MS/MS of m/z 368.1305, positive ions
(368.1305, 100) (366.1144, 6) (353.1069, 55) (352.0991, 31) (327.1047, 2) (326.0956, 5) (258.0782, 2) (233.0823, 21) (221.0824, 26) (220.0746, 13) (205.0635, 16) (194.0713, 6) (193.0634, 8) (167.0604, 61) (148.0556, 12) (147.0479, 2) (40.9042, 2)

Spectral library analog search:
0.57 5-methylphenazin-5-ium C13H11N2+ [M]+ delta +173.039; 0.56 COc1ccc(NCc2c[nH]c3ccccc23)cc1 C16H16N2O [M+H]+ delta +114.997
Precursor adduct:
[M+H]+
Candidate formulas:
C22H14FN5 (-0.3 ppm), C12H23FN5O3PS (-3.0 ppm), C14H26NO6PS (+3.8 ppm), C18H23Cl2N3O (+3.8 ppm), C11H16F3N7O4 (+4.5 ppm); 45 CHNOPSFCl formulas within 5 ppm
Predicted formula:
C22H14FN5
Major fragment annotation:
353.1069 C21H12FN5+; 352.0991 C21H11FN5+; 221.0824 C13H9N4+; 220.0746 C13H8N4+; 148.0556 C9H7FN+
In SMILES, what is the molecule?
Cc1[nH]c2ccc(F)cc2c1-c1nc2c3cccnc3c3ncccc3c2[nH]1
Instrument:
Orbitrap ID-X
Collision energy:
stepped or merged NCE 20/60/75
